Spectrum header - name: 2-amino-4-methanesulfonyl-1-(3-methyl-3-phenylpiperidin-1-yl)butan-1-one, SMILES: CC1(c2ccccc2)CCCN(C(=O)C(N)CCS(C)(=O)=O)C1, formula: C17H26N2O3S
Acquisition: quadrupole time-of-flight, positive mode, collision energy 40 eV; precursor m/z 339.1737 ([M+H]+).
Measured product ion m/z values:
[81.071,14.8] = C6H9+
[91.055,47.7] = C7H7+
[98.097,2.8] = C6H12N+
[105.070,10.9] = C8H9+
[117.070,20.1] = C9H9+
[136.043,2.6] = C4H10NO2S+
[159.118,16.4] = C12H15+
[176.144,100.0] = C12H18N+
[242.155,2.1] = C16H20NO+
